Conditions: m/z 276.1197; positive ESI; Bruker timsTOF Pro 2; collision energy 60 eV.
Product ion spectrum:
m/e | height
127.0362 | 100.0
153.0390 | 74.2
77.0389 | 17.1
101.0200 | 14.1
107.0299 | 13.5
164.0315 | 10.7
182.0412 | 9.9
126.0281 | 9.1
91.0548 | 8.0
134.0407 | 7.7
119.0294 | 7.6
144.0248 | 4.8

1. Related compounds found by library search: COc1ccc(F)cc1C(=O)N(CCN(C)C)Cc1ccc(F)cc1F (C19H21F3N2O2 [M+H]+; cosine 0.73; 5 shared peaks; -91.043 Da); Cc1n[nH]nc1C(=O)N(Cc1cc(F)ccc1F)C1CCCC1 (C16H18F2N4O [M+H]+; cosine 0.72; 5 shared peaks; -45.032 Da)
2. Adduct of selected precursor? [M+H-NH3]+
3. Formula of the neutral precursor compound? C16H18F2N2O
4. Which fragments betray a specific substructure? 77.0389 = phenyl
5. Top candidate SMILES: NC1CC2CC(C(=O)N3Cc4cc(F)c(F)cc4C3)CC12
